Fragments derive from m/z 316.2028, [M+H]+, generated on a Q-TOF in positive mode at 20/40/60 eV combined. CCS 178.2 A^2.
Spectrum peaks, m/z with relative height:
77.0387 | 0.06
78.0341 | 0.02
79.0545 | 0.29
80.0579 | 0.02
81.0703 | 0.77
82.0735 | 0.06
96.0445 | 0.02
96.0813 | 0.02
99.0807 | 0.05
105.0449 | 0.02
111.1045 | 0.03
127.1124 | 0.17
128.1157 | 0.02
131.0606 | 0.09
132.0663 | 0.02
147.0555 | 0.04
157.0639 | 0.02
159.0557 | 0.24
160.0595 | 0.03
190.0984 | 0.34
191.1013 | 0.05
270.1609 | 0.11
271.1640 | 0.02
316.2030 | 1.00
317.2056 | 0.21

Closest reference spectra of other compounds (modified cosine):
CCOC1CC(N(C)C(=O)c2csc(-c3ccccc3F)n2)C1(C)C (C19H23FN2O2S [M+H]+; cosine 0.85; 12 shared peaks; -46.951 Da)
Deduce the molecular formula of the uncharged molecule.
C18H25N3O2
Which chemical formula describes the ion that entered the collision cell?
C18H26N3O2+
Annotated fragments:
190.0984 C10H12N3O+, 159.0557 C9H7N2O+, 127.1124 C8H15O+, 81.0703 C6H9+, 79.0545 C6H7+
Hydrogen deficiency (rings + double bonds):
8
Inferred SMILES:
c1cccc2nc(CN(C)C3CC(OCC)C3(C)C)cc(=O)n12
